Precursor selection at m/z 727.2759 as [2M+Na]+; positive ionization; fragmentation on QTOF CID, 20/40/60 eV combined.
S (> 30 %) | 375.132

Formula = C20H20N2O4
Fragments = 375.132 C20H20N2NaO4+
Rdbe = 12
